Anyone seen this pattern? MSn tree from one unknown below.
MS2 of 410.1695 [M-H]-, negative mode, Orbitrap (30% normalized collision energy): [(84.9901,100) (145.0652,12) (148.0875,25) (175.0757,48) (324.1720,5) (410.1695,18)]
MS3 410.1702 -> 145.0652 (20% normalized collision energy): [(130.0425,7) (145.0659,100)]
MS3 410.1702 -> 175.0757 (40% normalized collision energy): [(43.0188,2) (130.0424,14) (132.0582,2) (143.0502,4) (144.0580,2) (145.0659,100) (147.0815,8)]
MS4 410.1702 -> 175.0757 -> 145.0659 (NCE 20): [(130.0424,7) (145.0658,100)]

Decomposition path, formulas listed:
C20H23F3N3O3- -(C10H14F3N3O2)-> C10H9O-
C20H23F3N3O3- -(C9H12F3N3O)-> C11H11O2- -(CH2O)-> C10H9O-
Q: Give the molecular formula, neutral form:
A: C20H24F3N3O3
Q: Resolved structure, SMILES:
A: Cc1c(CCC(=O)NC2(c3cccc(OC(F)(F)F)c3)CCOCC2)cnn1C
